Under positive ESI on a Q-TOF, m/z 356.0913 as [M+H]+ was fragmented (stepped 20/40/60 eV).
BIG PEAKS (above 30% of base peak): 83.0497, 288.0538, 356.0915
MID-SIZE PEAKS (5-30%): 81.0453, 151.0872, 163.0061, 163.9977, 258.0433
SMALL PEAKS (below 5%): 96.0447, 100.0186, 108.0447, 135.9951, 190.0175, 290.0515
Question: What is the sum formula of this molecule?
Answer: C17H14ClN5O2
Question: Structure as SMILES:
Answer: N#Cc1cc(-c2nnc(C3OCCC3Cn3cccn3)o2)ccc1Cl
